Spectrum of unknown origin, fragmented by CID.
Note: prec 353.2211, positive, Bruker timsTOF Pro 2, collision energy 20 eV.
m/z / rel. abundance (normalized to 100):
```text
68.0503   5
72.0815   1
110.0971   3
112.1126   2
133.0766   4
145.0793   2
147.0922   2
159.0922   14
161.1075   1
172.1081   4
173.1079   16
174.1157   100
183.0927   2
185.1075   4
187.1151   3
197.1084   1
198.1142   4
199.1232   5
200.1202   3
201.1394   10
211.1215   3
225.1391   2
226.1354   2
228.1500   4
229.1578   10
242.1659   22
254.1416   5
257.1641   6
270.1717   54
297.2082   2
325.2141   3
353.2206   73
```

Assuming [M+H]+, what neutral mass results? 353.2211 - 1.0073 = 352.2138 Da.
Neutral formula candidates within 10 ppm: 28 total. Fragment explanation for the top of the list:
C15H25FN8O +0.8 ppm, 77%
C18H24N8 +4.1 ppm, 94%
C15H28N8S -5.5 ppm, 72%
C17H28N4O4 +7.9 ppm, 81%
Going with C18H24N8 here - most fragments fit it, +4.1 ppm off, RDBE 11.
MS2 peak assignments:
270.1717 C15H20N5+, loss of C3H5N3
257.1641 C14H19N5+, loss of C4H6N3
254.1416 C14H16N5+, loss of C4H9N3
174.1157 C11H14N2+, loss of C7H11N6
173.1079 C11H13N2+, loss of C7H12N6
159.0922 C10H11N2+, loss of C8H14N6
68.0503 C4H6N+, loss of C14H19N7
Observed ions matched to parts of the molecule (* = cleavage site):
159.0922 *N1CC(C)CN(*)c2ccccc21
Everything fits c1cccc2c1N(Cc1cnnn1C)CC(C)CN2Cc1cnnn1C, a C18H24N8 molecule.
